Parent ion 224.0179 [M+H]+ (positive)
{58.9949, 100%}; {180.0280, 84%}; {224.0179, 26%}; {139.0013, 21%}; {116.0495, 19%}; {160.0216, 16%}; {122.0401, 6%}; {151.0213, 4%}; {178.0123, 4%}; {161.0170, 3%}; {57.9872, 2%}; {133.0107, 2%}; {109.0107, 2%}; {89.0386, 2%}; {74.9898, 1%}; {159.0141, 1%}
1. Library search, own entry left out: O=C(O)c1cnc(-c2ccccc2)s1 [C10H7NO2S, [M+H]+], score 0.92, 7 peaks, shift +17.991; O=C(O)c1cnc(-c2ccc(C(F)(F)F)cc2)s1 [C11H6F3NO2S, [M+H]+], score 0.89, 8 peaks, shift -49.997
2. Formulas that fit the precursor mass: C10H6FNO2S (+1.3 ppm), C7H7F2NO3S (-3.8 ppm), C9H5NO6 (-4.8 ppm), C5HF4N5O (-4.9 ppm); 6 CHNOPSFCl formulas within 5 ppm
3. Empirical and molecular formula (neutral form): C10H6FNO2S
4. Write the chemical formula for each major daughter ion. 180.0280 C9H7FNS+, 178.0123 C9H5FNS+, 160.0216 C9H6NS+
5. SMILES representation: O=C(O)c1cnc(-c2ccccc2F)s1
6. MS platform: Orbitrap ID-X
7. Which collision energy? 45% (normalized)
